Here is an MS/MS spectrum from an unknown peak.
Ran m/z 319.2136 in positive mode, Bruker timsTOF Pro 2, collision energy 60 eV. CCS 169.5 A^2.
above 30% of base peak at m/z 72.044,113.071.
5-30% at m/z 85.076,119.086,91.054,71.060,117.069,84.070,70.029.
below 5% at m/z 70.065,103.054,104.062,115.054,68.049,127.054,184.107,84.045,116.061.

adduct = [M+H]+
formula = C17H26N4O2
smiles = Cc1cccc(CCNC(=O)N2CCN(C(=O)N(C)C)CC2)c1
